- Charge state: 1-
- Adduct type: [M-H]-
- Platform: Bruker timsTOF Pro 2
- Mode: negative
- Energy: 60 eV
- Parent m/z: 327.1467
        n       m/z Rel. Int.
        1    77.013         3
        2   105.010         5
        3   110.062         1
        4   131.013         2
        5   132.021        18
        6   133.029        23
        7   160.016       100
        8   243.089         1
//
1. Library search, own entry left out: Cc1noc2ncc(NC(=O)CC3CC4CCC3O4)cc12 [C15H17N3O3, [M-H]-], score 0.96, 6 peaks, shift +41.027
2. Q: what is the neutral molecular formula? C17H20N4O3
3. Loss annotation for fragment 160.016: C10H17NO
4. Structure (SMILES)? Cc1noc2ncc(NC(=O)C3CCCN(C(=O)C4CC4)C3)cc12
